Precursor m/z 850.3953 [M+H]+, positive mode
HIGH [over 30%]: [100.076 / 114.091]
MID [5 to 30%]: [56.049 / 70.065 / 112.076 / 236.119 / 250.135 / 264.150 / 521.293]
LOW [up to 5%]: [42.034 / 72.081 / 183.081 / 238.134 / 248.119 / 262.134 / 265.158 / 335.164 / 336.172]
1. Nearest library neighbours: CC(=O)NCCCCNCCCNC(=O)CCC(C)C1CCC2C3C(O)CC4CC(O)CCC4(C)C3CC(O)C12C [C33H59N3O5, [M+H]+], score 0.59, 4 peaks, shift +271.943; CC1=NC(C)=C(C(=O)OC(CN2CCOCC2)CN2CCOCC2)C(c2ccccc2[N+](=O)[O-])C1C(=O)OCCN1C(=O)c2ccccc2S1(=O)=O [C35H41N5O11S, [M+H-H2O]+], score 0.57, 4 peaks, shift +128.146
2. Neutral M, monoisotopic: 849.3884
3. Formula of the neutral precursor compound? C46H55N7O7S
4. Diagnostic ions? 100.076 = methylene-morpholinium
5. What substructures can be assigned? carboxylic acid; tertiary amine; aniline nitrogen; sulfonamide; benzene ring; indole; piperazine
6. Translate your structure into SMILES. Cc1nn(C)c(COc2ccc(N3CCN(S(=O)(=O)N(C)C)CC3)cc2)c1-c1cccc2c(CCCOc3cccc4ccccc34)c(C(=O)O)n(CCN3CCOCC3)c12
7. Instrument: Orbitrap ID-X, MSn scans merged into one pseudo-MS2
8. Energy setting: stepped or merged NCE 20/30/40/60
